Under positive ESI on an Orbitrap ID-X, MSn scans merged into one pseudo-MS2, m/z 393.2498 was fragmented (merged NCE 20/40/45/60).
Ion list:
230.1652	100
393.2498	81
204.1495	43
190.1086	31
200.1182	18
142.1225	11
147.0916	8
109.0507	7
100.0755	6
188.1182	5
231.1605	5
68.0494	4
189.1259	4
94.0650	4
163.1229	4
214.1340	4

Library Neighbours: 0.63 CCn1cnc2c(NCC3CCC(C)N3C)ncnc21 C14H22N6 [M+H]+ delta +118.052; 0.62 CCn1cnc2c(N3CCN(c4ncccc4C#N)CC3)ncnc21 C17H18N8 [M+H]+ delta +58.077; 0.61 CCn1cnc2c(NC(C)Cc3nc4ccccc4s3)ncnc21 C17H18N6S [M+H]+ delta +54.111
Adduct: [M+H]+
Formula: C21H28N8
Fragments: 230.1652 C14H20N3+, 204.1495 C12H18N3+, 190.1086 C9H12N5+
Groups: piperazine; pyrimidine
Smiles: CCc1c(C)nc(C2CC2)nc1N1CCN(c2c(C)c(C)nc3ncnn23)CC1
